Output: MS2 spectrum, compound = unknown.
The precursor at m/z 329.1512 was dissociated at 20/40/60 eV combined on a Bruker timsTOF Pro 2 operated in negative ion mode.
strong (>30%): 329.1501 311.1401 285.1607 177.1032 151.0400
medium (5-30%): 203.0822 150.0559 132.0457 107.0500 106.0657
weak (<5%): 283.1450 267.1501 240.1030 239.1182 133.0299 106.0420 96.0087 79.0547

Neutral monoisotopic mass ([M-H]-): 329.1512 + 1.0073 = 330.1585 Da
There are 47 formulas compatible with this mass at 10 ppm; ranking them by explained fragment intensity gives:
C18H22N2O4 +1.6 ppm, 97%
C11H22N8O2S -0.5 ppm, 82%
C9H24FN6O4P +1.2 ppm, 76%
C16H24F2N2OS +2.2 ppm, 71%
Fragment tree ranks C18H22N2O4 first (+1.6 ppm, RDBE 9).
Top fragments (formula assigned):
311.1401 C18H19N2O3-, loss of water (H2O)
285.1607 C17H21N2O2-, loss of carbon dioxide (CO2)
203.0822 C11H11N2O2-, loss of C7H10O2
177.1032 C10H13N2O-, loss of C8H8O3
151.0400 C8H7O3-, loss of C10H14N2O
150.0559 C8H8NO2-, loss of C10H13NO2
107.0500 C7H7O-, loss of C11H14N2O3
Fragment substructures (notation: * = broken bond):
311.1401 *C(=O)C1CC=CCC1C(=O)Nc1cc(C(=O)NCC)ccc1C
285.1607 *C1CC=CCC1C(=O)Nc1cc(C(=O)NCC)ccc1C
203.0822 *C(=O)Nc1cc(C(=O)NCC)ccc1C
177.1032 *Nc1cc(C(=O)NCC)ccc1C
Compound: CCNC(=O)c1ccc(C)c(NC(=O)C2CC=CCC2C(=O)O)c1; Formula: C18H22N2O4
